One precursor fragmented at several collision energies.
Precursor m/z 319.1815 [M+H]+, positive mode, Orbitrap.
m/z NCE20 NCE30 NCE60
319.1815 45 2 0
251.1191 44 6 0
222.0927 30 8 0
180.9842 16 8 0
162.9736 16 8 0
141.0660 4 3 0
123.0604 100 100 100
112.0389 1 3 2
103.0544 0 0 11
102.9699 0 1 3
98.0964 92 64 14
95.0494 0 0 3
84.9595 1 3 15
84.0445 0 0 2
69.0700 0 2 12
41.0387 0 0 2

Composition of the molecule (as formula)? C18H23FN2O2. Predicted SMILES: Cc1cccc(F)c1CNC(=O)C1CC(=O)N(C2CCCC2)C1.
